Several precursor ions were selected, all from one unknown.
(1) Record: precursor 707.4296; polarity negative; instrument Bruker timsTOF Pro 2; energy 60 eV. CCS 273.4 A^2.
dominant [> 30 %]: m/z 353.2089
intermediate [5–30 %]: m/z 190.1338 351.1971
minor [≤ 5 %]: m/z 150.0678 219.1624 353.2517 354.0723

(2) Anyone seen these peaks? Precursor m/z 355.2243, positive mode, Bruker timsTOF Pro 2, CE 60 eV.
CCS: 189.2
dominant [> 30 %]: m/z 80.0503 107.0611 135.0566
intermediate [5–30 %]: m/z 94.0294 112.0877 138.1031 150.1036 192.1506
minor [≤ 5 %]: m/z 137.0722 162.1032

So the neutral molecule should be 354.2184 from 707.4296 as [2M-H]-, 354.2170 from 355.2243 as [M+H]+.
Which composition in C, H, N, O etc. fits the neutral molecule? C19H26N6O. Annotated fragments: from the [M+H]+ precursor, 192.1506 C11H18N3+, 150.1036 C8H12N3+, 135.0566 C7H7N2O+, 107.0611 C6H7N2+, 80.0503 C5H6N+. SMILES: Cc1ncc(C(=O)N2CC(c3nc(C(C)C)n[nH]3)C(C3CC3)C2)c(C)n1.
